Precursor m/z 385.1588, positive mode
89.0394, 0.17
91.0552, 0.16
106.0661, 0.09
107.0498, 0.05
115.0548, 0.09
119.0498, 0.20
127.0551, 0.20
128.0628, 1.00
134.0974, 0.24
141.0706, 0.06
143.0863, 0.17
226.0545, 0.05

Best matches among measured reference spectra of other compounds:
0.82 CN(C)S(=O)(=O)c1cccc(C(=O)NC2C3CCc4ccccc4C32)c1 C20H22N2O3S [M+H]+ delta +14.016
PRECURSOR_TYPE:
[M+H]+
Suggest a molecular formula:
C21H24N2O3S
Determine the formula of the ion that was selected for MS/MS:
C21H25N2O3S+
Which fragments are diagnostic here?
91.0552 = benzyl/tropylium
Unsaturation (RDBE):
11
Name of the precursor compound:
3-[(1S,8S)-9-azatricyclo[6.2.2.0,2,7]dodeca-2,4,6-triene-9-carbonyl]-N-ethyl-4-methylbenzene-1-sulfonamide
Predicted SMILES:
CCNS(=O)(=O)c1ccc(C)c(C(=O)N2CC3CCC2c2ccccc23)c1
MS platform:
Bruker timsTOF Pro 2
Collision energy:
60 eV
CCS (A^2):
192.9
